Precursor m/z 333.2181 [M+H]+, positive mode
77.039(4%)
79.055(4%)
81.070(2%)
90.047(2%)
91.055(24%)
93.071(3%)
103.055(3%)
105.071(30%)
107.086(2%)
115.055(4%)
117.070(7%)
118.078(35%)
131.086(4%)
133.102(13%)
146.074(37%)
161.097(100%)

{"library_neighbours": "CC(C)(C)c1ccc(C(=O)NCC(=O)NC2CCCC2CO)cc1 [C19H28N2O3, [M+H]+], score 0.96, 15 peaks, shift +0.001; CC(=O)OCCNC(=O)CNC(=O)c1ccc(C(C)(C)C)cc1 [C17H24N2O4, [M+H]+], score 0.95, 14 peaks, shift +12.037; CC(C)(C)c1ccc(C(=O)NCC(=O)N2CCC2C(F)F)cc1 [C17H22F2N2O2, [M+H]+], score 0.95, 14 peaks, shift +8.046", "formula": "C19H28N2O3", "fragments": "161.097 C11H13O+, 146.074 C10H10O+, 118.078 C9H10+", "smiles": "CC1(NC(=O)CNC(=O)c2ccc(C(C)(C)C)cc2)CCOCC1", "instrument": "Bruker timsTOF Pro 2", "collision_energy": "60 eV", "ccs": "194.1"}
